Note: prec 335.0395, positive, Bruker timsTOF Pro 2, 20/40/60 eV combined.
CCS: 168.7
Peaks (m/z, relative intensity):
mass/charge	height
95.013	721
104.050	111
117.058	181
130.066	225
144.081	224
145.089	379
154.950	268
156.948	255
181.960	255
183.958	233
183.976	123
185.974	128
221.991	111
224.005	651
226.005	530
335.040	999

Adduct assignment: [M+H]+
Which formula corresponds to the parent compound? C15H15BrN2O2
Name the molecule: N-[1-(4-bromophenyl)pyrrolidin-3-yl]furan-2-carboxamide
Structure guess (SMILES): O=C(NC1CCN(c2ccc(Br)cc2)C1)c1ccco1
